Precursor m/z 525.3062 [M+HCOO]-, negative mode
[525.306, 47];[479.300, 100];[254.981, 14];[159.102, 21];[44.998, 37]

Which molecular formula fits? C27H44O7
What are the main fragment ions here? 479.300 C27H43O7-; 159.102 C8H15O3-
List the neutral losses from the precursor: CH2O2 (formic acid from the adduct) to 479.300
Chemical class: Steroids and steroid derivatives / Bile acids, alcohols and derivatives
NP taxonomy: Terpenoids / Steroids
SMILES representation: CC(C)(O)CCC(O)C(C)(O)C1CCC2(O)C3=CC(=O)C4CC(O)C(O)CC4(C)C3CCC12C
Name: 20-HYDROXYECDYSONE
Instrument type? Orbitrap ID-X
Energy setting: 20% (normalized)
